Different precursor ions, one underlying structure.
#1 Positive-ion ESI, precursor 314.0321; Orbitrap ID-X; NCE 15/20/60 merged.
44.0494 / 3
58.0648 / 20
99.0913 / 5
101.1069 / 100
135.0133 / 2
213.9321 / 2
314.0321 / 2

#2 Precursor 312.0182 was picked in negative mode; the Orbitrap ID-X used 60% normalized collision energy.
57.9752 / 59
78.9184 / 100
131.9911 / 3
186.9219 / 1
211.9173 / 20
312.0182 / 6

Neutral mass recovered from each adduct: 313.0248 from 314.0321 as [M+H]+; 313.0255 from 312.0182 as [M-H]-.
1. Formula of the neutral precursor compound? C12H16BrN3S
2. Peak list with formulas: from the [M-H]- precursor, 211.9173 C7H3BrNS-; 131.9911 C7H2NS-; 78.9184 Br-; 57.9752 CNS-
3. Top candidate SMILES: CN1CCN(C(=S)Nc2ccc(Br)cc2)CC1
